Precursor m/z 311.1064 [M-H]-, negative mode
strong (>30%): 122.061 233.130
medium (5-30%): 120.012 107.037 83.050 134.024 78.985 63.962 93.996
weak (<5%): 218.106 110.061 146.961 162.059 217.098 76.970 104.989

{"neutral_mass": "312.1144", "formula": "C14H20N2O4S", "fragments": "233.130 C13H17N2O2-; 122.061 C7H8NO-; 120.012 C3H6NO2S-", "rdbe": "6", "smiles": "COc1ccccc1NC(=O)C1CCCN(S(C)(=O)=O)C1", "name": "N-(2-methoxyphenyl)-1-(methylsulfonyl)piperidine-3-carboxamide", "instrument": "Orbitrap ID-X", "collision_energy": "NCE 60"}
